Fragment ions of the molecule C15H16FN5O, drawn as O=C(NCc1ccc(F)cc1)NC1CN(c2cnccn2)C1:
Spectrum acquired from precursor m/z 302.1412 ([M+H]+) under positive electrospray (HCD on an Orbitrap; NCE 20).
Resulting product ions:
| m/z | rel. int. |
|---|---|
| 81.0333 | 4 |
| 109.0446 | 13 |
| 134.0710 | 48 |
| 151.0976 | 12 |
| 177.0769 | 90 |
| 302.1407 | 100 |
